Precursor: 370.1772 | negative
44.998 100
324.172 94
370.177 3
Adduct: [M+HCOO]-
Candidate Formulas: C19H23N3O2 (-0.1 ppm), C10H25FN7O2P (-0.4 ppm), C16H27ClF3N (+1.8 ppm), C14H24ClN7 (+2.5 ppm), C13H29Cl2N5 (-3.1 ppm); 13 CHNOPSFCl formulas within 5 ppm
Formula: C19H23N3O2
Neutral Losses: CH2O2 (formic acid from the adduct) to 324.172
Smiles: O=C(NCc1ccccc1)c1ccc(=O)n(CCN2CCCC2)c1
Name: N-BENZYL-6-OXO-1-[2-(PYRROLIDIN-1-YL)ETHYL]-1,6-DIHYDROPYRIDINE-3-CARBOXAMIDE
Instrument: Orbitrap ID-X
Collision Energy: NCE 15
